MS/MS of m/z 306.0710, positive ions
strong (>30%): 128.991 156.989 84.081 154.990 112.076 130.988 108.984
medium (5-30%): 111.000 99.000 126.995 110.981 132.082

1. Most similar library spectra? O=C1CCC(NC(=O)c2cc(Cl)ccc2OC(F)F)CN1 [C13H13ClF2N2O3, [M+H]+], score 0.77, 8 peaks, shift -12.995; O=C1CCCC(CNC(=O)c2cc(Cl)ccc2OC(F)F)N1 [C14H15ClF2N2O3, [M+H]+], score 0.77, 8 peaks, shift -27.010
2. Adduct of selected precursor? [M+H]+
3. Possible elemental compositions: C8H12ClN7O4 (-0.7 ppm), C13H14ClF2NO3 (+2.3 ppm), C11H13F2N3O3S (-2.8 ppm), C10H21Cl2NO3S (+5.9 ppm); 57 CHNOPSFCl formulas within 10 ppm
4. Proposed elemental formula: C13H14ClF2NO3
5. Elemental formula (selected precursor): C13H15ClF2NO3+
6. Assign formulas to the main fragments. 154.990 C7H4ClO2+, 128.991 C6H3ClF+, 126.995 C6H4ClO+, 112.076 C6H10NO+, 111.000 C6H4Cl+, 108.984 C6H2Cl+, 99.000 C5H4Cl+, 84.081 C5H10N+
7. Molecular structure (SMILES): O=C(c1cc(Cl)ccc1OC(F)F)N1CCC(O)CC1
8. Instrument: Bruker timsTOF Pro 2
9. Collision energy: 60 eV
10. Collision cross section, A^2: 161.7
